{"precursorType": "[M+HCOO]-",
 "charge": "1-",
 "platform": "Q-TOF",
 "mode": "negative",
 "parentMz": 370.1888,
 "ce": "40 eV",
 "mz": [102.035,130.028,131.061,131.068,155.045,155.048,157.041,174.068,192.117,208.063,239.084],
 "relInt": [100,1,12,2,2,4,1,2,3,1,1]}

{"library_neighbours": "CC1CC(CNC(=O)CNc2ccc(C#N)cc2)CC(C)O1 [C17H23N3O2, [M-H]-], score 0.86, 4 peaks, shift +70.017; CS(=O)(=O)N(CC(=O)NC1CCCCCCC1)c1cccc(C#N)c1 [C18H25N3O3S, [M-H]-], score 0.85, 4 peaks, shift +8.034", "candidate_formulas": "C18H23N5O (+1.0 ppm), C18H31NS2 (+2.5 ppm), C13H23F4N5 (+5.0 ppm), C12H28ClN5O3 (+7.8 ppm), C15H33ClNO2P (-9.7 ppm); 22 CHNOPSFCl formulas within 10 ppm", "formula": "C18H23N5O", "fragments": "131.061 C8H7N2-; 102.035 C7H4N-", "groups": "nitrile; urea; benzene ring; pyrazole", "smiles": "Cc1nn(C)c(C)c1CC(C)NC(=O)NCc1cccc(C#N)c1"}
